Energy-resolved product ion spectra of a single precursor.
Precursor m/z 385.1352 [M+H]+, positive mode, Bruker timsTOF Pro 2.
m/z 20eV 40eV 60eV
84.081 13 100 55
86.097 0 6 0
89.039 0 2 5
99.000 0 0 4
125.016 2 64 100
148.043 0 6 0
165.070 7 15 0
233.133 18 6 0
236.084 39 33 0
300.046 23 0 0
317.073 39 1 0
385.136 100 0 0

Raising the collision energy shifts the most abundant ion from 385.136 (C18H26ClN2O3S+) to 125.016 (C5H5N2S+).
{"fragments": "317.073 C13H18ClN2O3S+; 300.046 C13H15ClNO3S+; 236.084 C13H15ClNO+; 125.016 C5H5N2S+; 84.081 C5H10N+", "formula": "C18H25ClN2O3S", "smiles": "O=C(Cc1ccccc1Cl)N1CCCC(S(=O)(=O)NC2CCCC2)C1"}
